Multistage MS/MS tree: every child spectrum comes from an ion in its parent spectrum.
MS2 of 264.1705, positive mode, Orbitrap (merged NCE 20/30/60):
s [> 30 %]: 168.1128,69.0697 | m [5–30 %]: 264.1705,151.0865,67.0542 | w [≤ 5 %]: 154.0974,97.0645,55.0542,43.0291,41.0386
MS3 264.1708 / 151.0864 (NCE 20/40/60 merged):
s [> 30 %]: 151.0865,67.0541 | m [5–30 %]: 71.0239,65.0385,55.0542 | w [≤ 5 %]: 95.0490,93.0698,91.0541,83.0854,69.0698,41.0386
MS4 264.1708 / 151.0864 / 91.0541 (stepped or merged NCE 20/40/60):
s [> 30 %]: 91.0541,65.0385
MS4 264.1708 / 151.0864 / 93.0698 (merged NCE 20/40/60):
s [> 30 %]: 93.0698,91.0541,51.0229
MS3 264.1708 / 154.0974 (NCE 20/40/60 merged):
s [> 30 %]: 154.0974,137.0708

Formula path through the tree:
C14H22N3O2+, minus C6H11NO gives C8H11N2O+, minus CH4N2O gives C7H7+
C14H22N3O2+, minus C6H11NO gives C8H11N2O+, minus CH2N2O gives C7H9+
C14H22N3O2+, minus C7H10O gives C7H12N3O+
- Ionization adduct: [M+H]+
- Anyone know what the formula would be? C14H21N3O2
- Suggested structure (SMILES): O=C(Nc1nnc(CC2CCCC2)o1)C1CCCC1
